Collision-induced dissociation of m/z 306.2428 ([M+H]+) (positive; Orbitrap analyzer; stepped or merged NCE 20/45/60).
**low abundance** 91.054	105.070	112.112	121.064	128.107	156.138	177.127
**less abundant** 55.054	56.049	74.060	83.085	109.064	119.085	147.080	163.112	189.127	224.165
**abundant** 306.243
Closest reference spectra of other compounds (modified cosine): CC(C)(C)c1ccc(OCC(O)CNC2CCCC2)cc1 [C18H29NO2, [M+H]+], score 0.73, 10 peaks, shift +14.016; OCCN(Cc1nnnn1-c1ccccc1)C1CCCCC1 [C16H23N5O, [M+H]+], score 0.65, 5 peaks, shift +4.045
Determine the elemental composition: C19H31NO2
Tentative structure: Cc1ccc(C(C)C)c(OCC(O)CNC2CCCCC2)c1
